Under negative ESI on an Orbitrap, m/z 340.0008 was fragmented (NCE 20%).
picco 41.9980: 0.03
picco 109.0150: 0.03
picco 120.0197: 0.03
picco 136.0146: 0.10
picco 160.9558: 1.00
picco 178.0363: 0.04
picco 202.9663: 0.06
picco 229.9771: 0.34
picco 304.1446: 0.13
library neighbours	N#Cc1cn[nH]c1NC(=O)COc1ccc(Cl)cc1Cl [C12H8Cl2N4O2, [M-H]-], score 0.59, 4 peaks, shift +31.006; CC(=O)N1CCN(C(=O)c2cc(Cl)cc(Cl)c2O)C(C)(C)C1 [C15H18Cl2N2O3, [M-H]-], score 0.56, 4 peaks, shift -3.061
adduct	[M-H]-
neutral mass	341.0082
formula	C12H9Cl2N5O3
fragments	178.0363 C6H4N5O2-
groups	benzene ring; aryl chloride
smiles	CC(Oc1ccc(Cl)cc1Cl)c1nc(-c2nonc2N)no1
